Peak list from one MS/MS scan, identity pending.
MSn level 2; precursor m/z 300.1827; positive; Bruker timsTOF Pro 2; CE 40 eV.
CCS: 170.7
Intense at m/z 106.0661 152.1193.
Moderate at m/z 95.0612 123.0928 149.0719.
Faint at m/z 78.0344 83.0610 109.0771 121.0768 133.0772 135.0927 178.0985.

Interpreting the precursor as [M+H]+ gives M = 300.1827 - 1.0073, i.e. 299.1754 Da.
Tolerance 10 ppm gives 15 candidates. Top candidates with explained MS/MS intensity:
C13H22FN5O2 -1.1 ppm, 100%
C16H21N5O +2.7 ppm, 100%
C14H26N3O2P -2.8 ppm, 100%
Equal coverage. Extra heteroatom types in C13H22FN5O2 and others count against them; C16H21N5O stands (+2.7 ppm, RDBE 9).
Explained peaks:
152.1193 C8H14N3+, loss of C8H8N2O
149.0719 C8H9N2O+, loss of C8H13N3
123.0928 C7H11N2+, loss of C9H11N3O
106.0661 C7H8N+, loss of C9H14N4O
95.0612 C5H7N2+, loss of C11H15N3O
The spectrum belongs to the C16H21N5O compound CC(NC(=O)N1CCC(c2nccn2C)C1)c1ccccn1.
